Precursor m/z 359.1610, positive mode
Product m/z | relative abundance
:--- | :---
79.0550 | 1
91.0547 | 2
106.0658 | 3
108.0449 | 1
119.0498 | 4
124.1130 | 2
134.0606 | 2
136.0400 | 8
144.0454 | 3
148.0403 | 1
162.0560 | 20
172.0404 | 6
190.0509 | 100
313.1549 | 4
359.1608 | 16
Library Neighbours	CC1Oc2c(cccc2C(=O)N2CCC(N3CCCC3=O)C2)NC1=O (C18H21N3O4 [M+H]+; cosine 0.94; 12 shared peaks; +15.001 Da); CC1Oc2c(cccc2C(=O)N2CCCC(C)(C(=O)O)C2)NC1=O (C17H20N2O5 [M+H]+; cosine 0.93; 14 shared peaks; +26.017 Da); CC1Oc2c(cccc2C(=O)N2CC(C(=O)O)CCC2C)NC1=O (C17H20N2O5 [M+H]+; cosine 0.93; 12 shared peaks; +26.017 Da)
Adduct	[M+H]+
Formula	C19H22N2O5
Fragments	190.0509 C10H8NO3+; 172.0404 C10H6NO2+; 162.0560 C9H8NO2+; 136.0400 C7H6NO2+; 119.0498 C8H7O+
Smiles	C1C2CCCCC2N(C(=O)c2cccc3c2OC(C)C(=O)N3)C1C(=O)O
Instrument	Bruker timsTOF Pro 2
Collision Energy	stepped 20/40/60 eV
Ccs	182.0
